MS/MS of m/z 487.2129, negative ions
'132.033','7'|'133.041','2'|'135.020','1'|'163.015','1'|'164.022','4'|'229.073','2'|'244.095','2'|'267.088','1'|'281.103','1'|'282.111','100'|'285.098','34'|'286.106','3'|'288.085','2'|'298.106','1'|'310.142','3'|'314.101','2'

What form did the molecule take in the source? [M-H]-
Formula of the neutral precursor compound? C23H32N6O4S
Which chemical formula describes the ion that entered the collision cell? C23H31N6O4S-
What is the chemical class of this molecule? Benzene and substituted derivatives / Benzenesulfonamides
Which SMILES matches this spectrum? CCCc1nc(C)c2c(=O)nc(-c3cc(S(=O)(=O)N4CCN(CC)CC4)ccc3OCC)[nH]n12
Which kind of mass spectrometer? Orbitrap ID-X
CE: NCE 60%
